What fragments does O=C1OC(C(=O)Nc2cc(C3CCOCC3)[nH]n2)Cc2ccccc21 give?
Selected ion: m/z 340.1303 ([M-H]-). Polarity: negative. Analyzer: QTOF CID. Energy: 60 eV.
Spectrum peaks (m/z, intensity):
s (30-100%): [136.088 [C7H10N3-] 147.044 [C9H7O2-] 162.068 [C8H8N3O-] 174.068 [C9H8N3O-]]
m (5-30%): [121.065 [C8H9O-] 148.088 [C8H10N3-] 192.079 [C9H10N3O2-]]
w (0-5%): [103.055 [C8H7-] 120.021 [C5H2N3O-] 134.073 [C7H8N3-] 148.052 [C7H6N3O-] 160.051 [C8H6N3O-] 166.099 [C8H12N3O-]]
Collision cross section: 186.9
